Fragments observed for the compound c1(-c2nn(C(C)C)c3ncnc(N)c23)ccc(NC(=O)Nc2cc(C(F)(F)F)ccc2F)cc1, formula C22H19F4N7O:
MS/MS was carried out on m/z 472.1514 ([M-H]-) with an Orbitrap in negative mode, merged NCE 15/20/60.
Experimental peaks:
Mass;Relative (%);Ion
293.115;100;
178.028;32;
251.068;25;
224.081;21;
267.135;16;C14H15N6-
224.057;11;
250.060;7;
249.052;6;
225.089;4;C11H9N6-
472.151;4;C22H18F4N7O-
158.022;2;C7H3F3N-
161.083;2;C8H9N4-
